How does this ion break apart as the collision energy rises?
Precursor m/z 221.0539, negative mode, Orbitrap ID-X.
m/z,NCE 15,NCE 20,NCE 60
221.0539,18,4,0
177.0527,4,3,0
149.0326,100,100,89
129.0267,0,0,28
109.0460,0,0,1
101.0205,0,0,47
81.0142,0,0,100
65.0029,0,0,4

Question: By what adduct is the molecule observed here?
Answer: [M-H]-
Question: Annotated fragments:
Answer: 149.0326 C5H4F3N2-; 129.0267 C5H3F2N2-
Question: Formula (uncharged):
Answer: C8H9F3N2O2
Question: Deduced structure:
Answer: Cc1cc(C(F)(F)F)nn1CCC(=O)O
Question: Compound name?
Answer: 3-[5-methyl-3-(trifluoromethyl)-1H-pyrazol-1-yl]propanoic acid
